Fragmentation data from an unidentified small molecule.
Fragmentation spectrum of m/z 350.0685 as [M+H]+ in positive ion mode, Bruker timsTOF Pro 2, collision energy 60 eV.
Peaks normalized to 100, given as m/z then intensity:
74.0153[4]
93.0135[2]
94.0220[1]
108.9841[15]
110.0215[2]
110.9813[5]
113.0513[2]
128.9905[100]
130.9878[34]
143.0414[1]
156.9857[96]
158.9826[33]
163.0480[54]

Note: [M+H]+ assumed; M = 350.0685 - 1.0073 = 349.0612 Da.
Accurate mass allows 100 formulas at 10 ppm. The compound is C14H12ClF4N3O (+2.1 ppm, 8 rings plus double bonds).
Observed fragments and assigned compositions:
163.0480 C6H6F3N2+, loss of C8H7ClFNO
156.9857 C7H3ClFO+, loss of C7H10F3N3
128.9905 C6H3ClF+, loss of C8H10F3N3O
108.9841 C6H2Cl+, loss of C8H11F4N3O
We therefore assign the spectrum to CN(Cc1nccn1CC(F)(F)F)C(=O)c1ccc(F)cc1Cl, a compound of formula C14H12ClF4N3O.
